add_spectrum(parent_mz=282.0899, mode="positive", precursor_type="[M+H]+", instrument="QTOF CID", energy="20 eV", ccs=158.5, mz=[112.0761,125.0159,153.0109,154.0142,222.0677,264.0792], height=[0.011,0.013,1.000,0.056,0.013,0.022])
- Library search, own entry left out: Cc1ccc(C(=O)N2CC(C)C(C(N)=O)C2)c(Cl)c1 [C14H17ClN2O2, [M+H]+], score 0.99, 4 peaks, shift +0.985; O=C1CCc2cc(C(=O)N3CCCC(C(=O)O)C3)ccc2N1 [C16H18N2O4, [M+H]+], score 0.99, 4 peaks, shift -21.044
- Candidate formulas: C14H16ClNO3 (+2.7 ppm), C9H16FN3O4S (-6.9 ppm), C9H16ClF4NO2 (+7.3 ppm); 35 CHNOPSFCl formulas within 10 ppm
- Formula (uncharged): C14H16ClNO3
- Ion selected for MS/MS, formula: C14H17ClNO3+
- Detected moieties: carboxylic acid, amide, benzene ring, aryl chloride
- Which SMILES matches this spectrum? c1cc(C(=O)N(CCC(=O)O)C2CC2)c(Cl)cc1C
